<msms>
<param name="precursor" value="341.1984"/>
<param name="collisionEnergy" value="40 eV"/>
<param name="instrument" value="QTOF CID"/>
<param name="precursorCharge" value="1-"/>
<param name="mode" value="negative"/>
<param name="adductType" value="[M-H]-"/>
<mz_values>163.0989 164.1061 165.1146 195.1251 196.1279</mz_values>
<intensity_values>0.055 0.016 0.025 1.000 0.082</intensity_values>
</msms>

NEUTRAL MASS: 342.2056
FORMULA: C19H26N4O2
SMILES: COCc1n[nH]c(C2CCCCN2C(=O)Cc2c(C)cccc2C)n1
NAME: 2-(2,6-dimethylphenyl)-1-{2-[3-(methoxymethyl)-1H-1,2,4-triazol-5-yl]piperidin-1-yl}ethan-1-one
